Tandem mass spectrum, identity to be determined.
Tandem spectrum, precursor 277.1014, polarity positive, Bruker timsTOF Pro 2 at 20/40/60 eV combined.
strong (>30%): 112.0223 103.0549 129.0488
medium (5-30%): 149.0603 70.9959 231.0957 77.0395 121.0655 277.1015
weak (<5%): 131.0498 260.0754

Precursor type [M+H]+; M(neutral) = 277.1014 - 1.0073 = 276.0941 Da.
Only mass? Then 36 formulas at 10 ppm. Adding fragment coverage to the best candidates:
C11H17FN2O3S -1.0 ppm, 98%
C14H16N2O2S +3.2 ppm, 100%
C9H17ClN6S +6.3 ppm, 94%
C7H13FN8OS +8.8 ppm, 94%
C9H14F2N6S -10.0 ppm, 95%
Record: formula C14H16N2O2S; mass accuracy +3.2 ppm; RDBE 8; chosen by fragment support.
Proposed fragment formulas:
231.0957 C13H15N2S+, loss of formic acid (or H2O + CO) (CH2O2)
149.0603 C9H9O2+, loss of C5H8N2S
129.0488 C5H9N2S+, loss of C9H8O2
121.0655 C8H9O+, loss of C6H8N2OS
112.0223 C5H6NS+, loss of C9H11NO2
103.0549 C8H7+, loss of C6H10N2O2S
77.0395 C6H5+, loss of C8H12N2O2S; phenyl
Candidate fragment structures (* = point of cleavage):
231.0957 *C(C)(NCc1csc(C)n1)c1ccccc1
149.0603 *C(C)(C(=O)O)c1ccccc1
129.0488 *NCc1csc(C)n1
112.0223 *Cc1csc(C)n1
Pretty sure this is Cc1nc(CNC(C)(C(=O)O)c2ccccc2)cs1 - formula checks out as C14H16N2O2S.
